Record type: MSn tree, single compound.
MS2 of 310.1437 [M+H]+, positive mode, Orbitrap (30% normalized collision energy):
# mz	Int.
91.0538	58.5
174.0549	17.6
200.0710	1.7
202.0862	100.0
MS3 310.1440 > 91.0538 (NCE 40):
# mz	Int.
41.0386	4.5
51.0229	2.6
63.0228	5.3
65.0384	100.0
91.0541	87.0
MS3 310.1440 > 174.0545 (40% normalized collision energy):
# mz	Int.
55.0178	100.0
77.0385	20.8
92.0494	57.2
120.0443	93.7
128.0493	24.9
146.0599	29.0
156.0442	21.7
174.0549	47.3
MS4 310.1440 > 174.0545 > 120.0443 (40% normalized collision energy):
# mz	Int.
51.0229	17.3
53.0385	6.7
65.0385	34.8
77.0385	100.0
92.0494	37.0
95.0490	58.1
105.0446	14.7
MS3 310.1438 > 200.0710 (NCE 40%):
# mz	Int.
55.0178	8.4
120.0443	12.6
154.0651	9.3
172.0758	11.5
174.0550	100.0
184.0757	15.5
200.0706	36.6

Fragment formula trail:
C19H20NO3+ -(C12H13NO3)-> C7H7+
C19H20NO3+ -(C9H12O)-> C10H8NO2+ -(C3H2O)-> C7H6NO+
C19H20NO3+ -(C7H10O)-> C12H10NO2+
FORMULA	C19H19NO3
SMILES	O=c1c(CCCOCc2ccccc2)c(O)[nH]c2ccccc12
